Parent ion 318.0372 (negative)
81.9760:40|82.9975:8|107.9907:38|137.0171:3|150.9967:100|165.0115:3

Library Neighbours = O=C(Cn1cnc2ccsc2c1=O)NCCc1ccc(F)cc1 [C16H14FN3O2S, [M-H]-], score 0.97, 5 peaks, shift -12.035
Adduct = [M-H]-
Neutral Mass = 319.0449
Formula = C14H13N3O2S2
Smiles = O=C(Cn1cnc2ccsc2c1=O)NCCc1cccs1
Instrument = Bruker timsTOF Pro 2
Collision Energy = 60 eV
Ccs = 175.0
